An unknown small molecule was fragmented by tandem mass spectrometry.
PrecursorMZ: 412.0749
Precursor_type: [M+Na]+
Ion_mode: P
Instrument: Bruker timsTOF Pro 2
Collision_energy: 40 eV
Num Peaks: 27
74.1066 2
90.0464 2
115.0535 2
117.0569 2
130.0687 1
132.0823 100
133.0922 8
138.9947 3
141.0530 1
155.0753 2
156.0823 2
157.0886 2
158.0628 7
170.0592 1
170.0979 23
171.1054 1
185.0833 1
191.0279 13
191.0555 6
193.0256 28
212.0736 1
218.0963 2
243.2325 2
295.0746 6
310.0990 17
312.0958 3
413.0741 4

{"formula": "C20H20ClNO3S", "smiles": "Cc1c(CS(C)(=O)=O)cccc1NCc1ccc(-c2ccccc2Cl)o1"}
